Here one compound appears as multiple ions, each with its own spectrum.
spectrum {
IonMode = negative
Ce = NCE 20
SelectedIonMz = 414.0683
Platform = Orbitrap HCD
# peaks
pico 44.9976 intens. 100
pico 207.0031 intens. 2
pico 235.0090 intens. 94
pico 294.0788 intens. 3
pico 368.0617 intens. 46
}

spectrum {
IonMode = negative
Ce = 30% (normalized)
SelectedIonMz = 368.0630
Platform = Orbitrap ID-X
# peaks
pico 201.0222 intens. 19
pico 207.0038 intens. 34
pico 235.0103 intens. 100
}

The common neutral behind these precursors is 369.0701 from 414.0683 as [M+HCOO]-; 369.0703 from 368.0630 as [M-H]-.
{"formula": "C19H16ClN3OS", "fragments": "from the [M-H]- precursor, 235.0103 C11H8ClN2S-", "smiles": "O=C(CSc1ccc(-c2ccc(Cl)cc2)nn1)NCc1ccccc1"}
